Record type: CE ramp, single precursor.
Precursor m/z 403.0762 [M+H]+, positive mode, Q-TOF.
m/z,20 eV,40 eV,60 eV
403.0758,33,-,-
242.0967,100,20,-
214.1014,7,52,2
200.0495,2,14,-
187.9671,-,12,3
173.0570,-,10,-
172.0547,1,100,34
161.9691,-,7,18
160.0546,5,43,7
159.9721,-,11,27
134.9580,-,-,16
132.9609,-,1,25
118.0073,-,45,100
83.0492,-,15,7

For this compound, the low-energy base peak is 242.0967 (C10H16N3O2S+) and the high-energy base peak is 118.0073 (C2H4N3OS+).
1. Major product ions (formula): 242.0967 C10H16N3O2S+; 214.1014 C9H16N3OS+; 187.9671 C7H4Cl2NO+; 172.0547 C6H10N3OS+; 160.0546 C5H10N3OS+; 159.9721 C6H4Cl2N+; 118.0073 C2H4N3OS+; 83.0492 C5H7O+
2. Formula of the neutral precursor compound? C16H20Cl2N4O2S
3. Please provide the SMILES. CCCn1c(O)nnc1SC(C(=O)Nc1cc(Cl)ccc1Cl)C(C)C
